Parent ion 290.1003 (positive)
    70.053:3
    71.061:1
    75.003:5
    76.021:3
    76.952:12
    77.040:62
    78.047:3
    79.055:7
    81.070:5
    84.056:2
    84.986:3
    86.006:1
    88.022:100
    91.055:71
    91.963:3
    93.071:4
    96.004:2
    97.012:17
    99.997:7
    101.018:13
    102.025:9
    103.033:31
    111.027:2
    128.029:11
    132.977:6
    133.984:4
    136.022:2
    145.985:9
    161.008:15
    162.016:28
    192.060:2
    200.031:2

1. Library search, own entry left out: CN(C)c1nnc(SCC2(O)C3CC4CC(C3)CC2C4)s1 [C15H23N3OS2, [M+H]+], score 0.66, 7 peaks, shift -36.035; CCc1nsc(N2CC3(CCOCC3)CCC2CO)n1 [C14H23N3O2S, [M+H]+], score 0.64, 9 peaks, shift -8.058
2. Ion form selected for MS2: [M+H]+
3. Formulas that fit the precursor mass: C10H16ClN5O3 (-4.0 ppm), C11H19N3O2S2 (+4.0 ppm), C12H20NO3PS (+9.9 ppm), C11H13F6NO (+10.0 ppm); 39 CHNOPSFCl formulas within 10 ppm
4. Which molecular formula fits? C11H19N3O2S2
5. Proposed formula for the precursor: C11H20N3O2S2+
6. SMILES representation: CCNc1nnc(SCC(O)CC2(O)CCC2)s1
7. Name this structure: 1-(3-{[5-(ethylamino)-1,3,4-thiadiazol-2-yl]sulfanyl}-2-hydroxypropyl)cyclobutan-1-ol
8. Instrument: Bruker timsTOF Pro 2
9. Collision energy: 60 eV
